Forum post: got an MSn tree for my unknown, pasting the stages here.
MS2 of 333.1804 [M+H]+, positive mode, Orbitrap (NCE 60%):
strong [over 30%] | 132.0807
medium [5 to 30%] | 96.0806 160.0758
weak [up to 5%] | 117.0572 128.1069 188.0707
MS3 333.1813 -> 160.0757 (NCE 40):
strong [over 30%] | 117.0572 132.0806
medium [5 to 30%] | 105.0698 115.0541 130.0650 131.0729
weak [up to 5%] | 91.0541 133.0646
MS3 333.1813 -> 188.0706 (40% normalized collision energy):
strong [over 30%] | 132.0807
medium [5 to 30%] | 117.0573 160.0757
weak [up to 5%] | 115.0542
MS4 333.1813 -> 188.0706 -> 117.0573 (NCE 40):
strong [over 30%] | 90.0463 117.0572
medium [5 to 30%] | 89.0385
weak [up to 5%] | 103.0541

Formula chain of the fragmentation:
C18H25N2O4+ -(C8H15NO3)-> C10H10NO+
C18H25N2O4+ -(C7H15NO2)-> C11H10NO2+ -(C3H3O2)-> C8H7N+
Question: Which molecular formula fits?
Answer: C18H24N2O4
Question: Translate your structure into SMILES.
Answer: COCC1(O)CCN(C(=O)CN2C(=O)CCc3ccccc32)CC1
